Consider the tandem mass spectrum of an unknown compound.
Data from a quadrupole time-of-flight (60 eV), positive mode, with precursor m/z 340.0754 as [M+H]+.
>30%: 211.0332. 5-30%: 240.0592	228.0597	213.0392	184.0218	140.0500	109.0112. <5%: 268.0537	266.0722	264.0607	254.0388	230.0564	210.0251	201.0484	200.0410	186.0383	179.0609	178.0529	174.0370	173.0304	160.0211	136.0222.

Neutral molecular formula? C17H13N3O3S. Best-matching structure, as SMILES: C1C(=O)OCC1C(=O)Nc1ccc(-c2nc3ccccc3s2)cn1.
